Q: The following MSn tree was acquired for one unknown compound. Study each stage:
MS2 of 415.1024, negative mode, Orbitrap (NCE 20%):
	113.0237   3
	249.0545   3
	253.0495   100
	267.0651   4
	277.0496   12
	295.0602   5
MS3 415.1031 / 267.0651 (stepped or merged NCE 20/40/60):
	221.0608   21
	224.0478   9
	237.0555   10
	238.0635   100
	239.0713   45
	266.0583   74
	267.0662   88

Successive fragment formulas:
C21H19O9-, minus C5H8O5 gives C16H11O4-
So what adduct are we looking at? [M-H]-
What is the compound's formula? C21H20O9
What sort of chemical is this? Anthracenes
Structure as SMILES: Cc1cc(O)c2c(c1)C(=O)c1cccc(OC3OC(CO)C(O)C(O)C3O)c1C2=O
Which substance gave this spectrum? Chrysophanol-8-O-beta-D-glucopyranoside
Most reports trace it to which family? Polygonaceae
